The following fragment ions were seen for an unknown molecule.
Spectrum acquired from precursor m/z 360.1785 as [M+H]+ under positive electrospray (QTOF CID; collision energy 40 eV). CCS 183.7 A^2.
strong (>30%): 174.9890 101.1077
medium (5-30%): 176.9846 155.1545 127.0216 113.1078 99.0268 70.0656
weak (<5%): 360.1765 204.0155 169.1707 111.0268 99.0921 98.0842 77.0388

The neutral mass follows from [M+H]+ as 360.1785 - 1.0073 = 359.1712 Da.
There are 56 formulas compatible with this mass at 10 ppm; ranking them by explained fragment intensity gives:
C16H29N3O2S2 +3.1 ppm, 95%
C14H23F2N7S +2.4 ppm, 90%
C12H26FN3O8 +2.3 ppm, 83%
C13H25ClF3N5O +3.5 ppm, 83%
On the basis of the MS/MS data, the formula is C16H29N3O2S2 (+3.1 ppm; 4 rings and double bonds).
Subformula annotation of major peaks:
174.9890 C6H7O2S2+, loss of C10H23N3
113.1078 C6H13N2+, loss of C10H17NO2S2
101.1077 C5H13N2+, loss of C11H17NO2S2
99.0268 C5H7S+, loss of C11H23N3O2S
70.0656 C4H8N+, loss of C12H22N2O2S2
The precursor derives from 5-ethyl-N-[3-methyl-2-(4-methylpiperazin-1-yl)butyl]thiophene-2-sulfonamide (C16H29N3O2S2), SMILES CCc1ccc(S(=O)(=O)NCC(C(C)C)N2CCN(C)CC2)s1.
